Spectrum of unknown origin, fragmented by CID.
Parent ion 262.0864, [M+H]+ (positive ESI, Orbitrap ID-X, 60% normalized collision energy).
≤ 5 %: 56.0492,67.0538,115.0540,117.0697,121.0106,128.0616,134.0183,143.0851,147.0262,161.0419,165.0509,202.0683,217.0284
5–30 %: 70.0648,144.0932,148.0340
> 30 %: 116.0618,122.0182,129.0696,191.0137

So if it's [M+H]+, the molecule itself is 262.0864 - 1.0073 = 261.0791 Da.
Only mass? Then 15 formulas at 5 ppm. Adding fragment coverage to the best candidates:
C17H11NO2 +0.6 ppm, 44%
C10H11N7S -2.1 ppm, 60%
C12H14F3NS -3.0 ppm, 100%
C14H12FNO3 -3.8 ppm, 78%
C12H12ClN5 +3.8 ppm, 44%
With C12H14F3NS, the peak at m/z 122.0182 becomes C7H6S+; with C14H12FNO3 it stays unassigned.
C12H14F3NS was retained as the molecular formula: -3.0 ppm, RDBE 5, best fragment agreement.
Taking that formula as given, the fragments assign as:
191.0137 C8H6F3S+, loss of C4H9N
144.0932 C11H12+, loss of CH3F3NS
129.0696 C10H9+, loss of C2H6F3NS
122.0182 C7H6S+, loss of C5H9F3N
116.0618 C9H8+, loss of C3H7F3NS
Substructures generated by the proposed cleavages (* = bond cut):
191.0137 *C(*)c1ccc(SC(F)(F)F)cc1
Result: 3-[4-[(Trifluoromethyl)thio]phenyl]piperidine | C12H14F3NS | FC(F)(F)Sc1ccc(C2CCCNC2)cc1
